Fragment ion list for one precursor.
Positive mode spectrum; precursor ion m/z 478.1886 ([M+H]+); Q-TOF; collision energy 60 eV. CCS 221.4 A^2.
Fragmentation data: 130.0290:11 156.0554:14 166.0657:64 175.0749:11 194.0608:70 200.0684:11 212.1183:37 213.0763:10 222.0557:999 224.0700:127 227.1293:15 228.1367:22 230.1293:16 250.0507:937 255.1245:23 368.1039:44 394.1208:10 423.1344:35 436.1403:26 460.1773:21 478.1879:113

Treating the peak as [M+H]+ leaves a neutral of 478.1886 - 1.0073 = 477.1813 Da.
Within 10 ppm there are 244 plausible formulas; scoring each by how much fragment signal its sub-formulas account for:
C25H24FN5O4 +0.2 ppm, 99%
C22H29Cl2N7O +0.5 ppm, 100%
C23H26F3N5OS +0.6 ppm, 99%
C28H23N5O3 +2.6 ppm, 100%
Tie-break: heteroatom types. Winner C28H23N5O3 (+2.6 ppm, RDBE 20); runner-up C22H29Cl2N7O needs more element kinds.
Product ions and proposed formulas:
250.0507 C15H8NO3+, loss of C13H16N4
224.0700 C14H10NO2+, loss of C14H14N4O
222.0557 C14H8NO2+, loss of C14H16N4O
194.0608 C13H8NO+, loss of C15H16N4O2
166.0657 C12H8N+, loss of C16H16N4O3
Explained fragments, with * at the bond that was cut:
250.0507 *C(=O)c1cccc(N2C(=O)c3ccccc3C2=O)c1
224.0700 *c1cccc(N2C(=O)c3ccccc3C2=O)c1
222.0557 *c1cccc(N2C(=O)c3ccccc3C2=O)c1
194.0608 *c1cccc(NC(=O)c2cccc(*)c2)c1
Structure: O=C(Nc1cccc(-c2nnc3n2CCCCC3)c1)c1cccc(N2C(=O)c3ccccc3C2=O)c1 (C28H23N5O3).
